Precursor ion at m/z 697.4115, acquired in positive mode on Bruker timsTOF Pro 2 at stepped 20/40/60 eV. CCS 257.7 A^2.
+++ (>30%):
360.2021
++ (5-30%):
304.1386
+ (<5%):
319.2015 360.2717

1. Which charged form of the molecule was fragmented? [2M+Na]+
2. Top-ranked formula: C16H27N5O3
3. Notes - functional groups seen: urea; morpholine
4. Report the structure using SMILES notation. CC1CN(C(=O)NCc2ncnn2C(C)(C)C)CC2(CCOC2)O1
